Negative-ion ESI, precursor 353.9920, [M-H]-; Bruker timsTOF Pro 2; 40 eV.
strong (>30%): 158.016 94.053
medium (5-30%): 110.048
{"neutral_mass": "354.9990", "formula": "C13H14BrN3O2S", "fragments": "158.016 C5H6N2O2S-, 94.053 C5H6N2-", "smiles": "Cc1n[nH]c(C)c1S(=O)(=O)N1CCc2c(Br)cccc21"}
